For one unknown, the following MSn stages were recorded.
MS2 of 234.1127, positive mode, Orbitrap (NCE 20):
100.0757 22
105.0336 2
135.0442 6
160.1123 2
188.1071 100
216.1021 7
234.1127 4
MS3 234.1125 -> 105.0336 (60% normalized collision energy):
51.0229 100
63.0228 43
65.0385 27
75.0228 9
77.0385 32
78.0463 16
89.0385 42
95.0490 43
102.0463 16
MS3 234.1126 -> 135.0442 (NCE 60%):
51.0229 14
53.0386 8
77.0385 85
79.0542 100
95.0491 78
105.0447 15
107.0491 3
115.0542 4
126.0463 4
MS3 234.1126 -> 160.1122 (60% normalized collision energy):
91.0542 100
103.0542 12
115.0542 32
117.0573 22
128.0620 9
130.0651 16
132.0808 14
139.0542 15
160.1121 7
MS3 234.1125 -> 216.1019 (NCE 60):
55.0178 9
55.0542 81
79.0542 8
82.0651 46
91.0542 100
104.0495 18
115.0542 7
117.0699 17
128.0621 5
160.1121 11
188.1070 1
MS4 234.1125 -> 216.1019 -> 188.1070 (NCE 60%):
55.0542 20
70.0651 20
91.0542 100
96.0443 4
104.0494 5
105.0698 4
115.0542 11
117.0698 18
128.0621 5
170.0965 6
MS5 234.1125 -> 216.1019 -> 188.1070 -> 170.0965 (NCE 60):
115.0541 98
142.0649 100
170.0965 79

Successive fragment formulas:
C13H16NO3+ -(C6H11NO2)-> C7H5O+
C13H16NO3+ -(C5H9NO)-> C8H7O2+
C13H16NO3+ -(C2H2O3)-> C11H14N+
C13H16NO3+ -(H2O)-> C13H14NO2+ -(CO)-> C12H14NO+ -(H2O)-> C12H12N+
1. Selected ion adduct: [M+H]+
2. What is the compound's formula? C13H15NO3
3. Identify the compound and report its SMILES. O=C(O)C(c1ccccc1)N1CCCCC1=O
